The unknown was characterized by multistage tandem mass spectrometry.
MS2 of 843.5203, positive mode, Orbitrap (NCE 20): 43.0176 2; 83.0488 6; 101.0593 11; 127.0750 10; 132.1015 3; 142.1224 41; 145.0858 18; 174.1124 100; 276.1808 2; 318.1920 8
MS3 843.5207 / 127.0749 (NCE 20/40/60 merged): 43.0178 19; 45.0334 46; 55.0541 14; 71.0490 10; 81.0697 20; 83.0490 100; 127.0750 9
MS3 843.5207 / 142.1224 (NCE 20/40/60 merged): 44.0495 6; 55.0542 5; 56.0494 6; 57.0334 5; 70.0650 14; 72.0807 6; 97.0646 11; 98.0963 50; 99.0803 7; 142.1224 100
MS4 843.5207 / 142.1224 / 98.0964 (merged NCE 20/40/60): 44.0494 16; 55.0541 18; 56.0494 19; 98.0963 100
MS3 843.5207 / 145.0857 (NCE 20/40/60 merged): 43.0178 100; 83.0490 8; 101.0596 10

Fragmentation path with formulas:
C43H75N2O14+, minus C36H64N2O12 gives C7H11O2+
C43H75N2O14+, minus C35H59NO13 gives C8H16NO+, minus C2H4O gives C6H12N+
C43H75N2O14+, minus C36H62N2O11 gives C7H13O3+
{"adduct": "[M+H]+", "formula": "C43H74N2O14", "smiles": "COC1C(O)CC(=O)OC(C)CC=CC=CC(OC2CCC(N(C)C)C(C)O2)C(C)CC(CC=O)C1OC1OC(C)C(OC2CC(C)(O)C(O)C(C)O2)C(N(C)C)C1O", "name": "Spiramycin", "main_genus": "Streptomyces"}
